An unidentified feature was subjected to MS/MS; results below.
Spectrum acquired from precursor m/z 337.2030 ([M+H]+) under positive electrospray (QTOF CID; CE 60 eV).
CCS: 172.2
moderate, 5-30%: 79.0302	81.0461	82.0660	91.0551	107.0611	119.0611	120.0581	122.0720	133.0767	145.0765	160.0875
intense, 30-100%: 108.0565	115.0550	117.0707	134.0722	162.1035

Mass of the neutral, [M+H]+ basis: 337.2030 - 1.0073 = 336.1957 Da
25 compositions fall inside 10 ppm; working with C20H24N4O (+2.1 ppm; RDBE 11).
Annotated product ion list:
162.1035 C9H12N3+, loss of C11H13NO
134.0722 C7H8N3+, loss of C13H17NO
117.0707 C9H9+, loss of C11H16N4O
115.0550 C9H7+, loss of C11H18N4O
108.0565 C5H6N3+, loss of C15H19NO
91.0551 C7H7+, loss of C13H18N4O; benzyl/tropylium
82.0660 C5H8N+, loss of C15H17N3O
81.0461 C4H5N2+, loss of C16H20N2O
79.0302 C4H3N2+, loss of C16H22N2O
Substructure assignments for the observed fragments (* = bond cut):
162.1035 *C1CCN(c2cnccn2)CC1
117.0707 *C1Cc2ccccc2C1
115.0550 *C1Cc2ccccc2C1
82.0660 *C1CCN(*)CC1
The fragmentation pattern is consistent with CN(C(=O)C1CCN(c2cnccn2)CC1)C1Cc2ccccc2C1, formula C20H24N4O.
